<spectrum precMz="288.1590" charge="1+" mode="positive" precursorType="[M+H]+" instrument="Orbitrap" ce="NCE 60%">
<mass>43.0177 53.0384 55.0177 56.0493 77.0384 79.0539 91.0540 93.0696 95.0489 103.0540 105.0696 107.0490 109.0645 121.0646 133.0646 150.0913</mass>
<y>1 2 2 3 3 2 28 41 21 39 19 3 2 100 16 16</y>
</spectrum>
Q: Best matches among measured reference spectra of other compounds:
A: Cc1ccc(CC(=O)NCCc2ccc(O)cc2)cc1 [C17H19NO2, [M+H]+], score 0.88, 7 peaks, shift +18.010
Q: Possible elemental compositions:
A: C7H19F2N7O3 (-0.1 ppm), C15H23F2NS (-0.7 ppm), C17H21NO3 (-1.5 ppm), C8H23FN5O3P (-1.8 ppm), C9H23ClFN5O2 (-2.5 ppm); 11 CHNOPSFCl formulas within 5 ppm
Q: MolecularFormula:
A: C17H21NO3
Q: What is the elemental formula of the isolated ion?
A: C17H22NO3+
Q: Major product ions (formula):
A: 121.0646 C8H9O+, 103.0540 C8H7+, 95.0489 C6H7O+, 93.0696 C7H9+, 91.0540 C7H7+
Q: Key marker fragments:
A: 107.0490 = hydroxybenzyl, 91.0540 = benzyl/tropylium, 77.0384 = phenyl
Q: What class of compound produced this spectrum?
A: Benzenoids > Benzene and substituted derivatives > Phenethylamines
Q: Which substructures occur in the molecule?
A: phenol, alcohol, secondary amine, benzene ring
Q: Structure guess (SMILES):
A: CC(NCCc1ccc(O)cc1)C(O)c1ccc(O)cc1
Q: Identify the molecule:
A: ritodrine
